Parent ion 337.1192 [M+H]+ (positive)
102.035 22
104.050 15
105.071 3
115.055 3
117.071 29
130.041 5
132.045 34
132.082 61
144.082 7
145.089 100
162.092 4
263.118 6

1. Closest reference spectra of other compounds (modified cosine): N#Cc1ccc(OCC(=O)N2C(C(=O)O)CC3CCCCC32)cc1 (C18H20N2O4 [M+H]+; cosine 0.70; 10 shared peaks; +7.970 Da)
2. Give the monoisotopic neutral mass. 336.1110
3. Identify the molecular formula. C19H16N2O4
4. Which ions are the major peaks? 263.118 C17H15N2O+, 145.089 C10H11N+, 144.082 C10H10N+, 132.082 C9H10N+, 132.045 C8H6NO+, 117.071 C9H9+, 104.050 C7H6N+, 102.035 C7H4N+
5. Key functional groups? carboxylic acid, amide, nitrile, benzene ring
6. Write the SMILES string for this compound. c12ccccc1C(C(=O)O)N(C(=O)COc1ccc(C#N)cc1)CC2
7. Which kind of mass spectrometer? Bruker timsTOF Pro 2
8. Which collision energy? 40 eV
9. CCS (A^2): 185.2
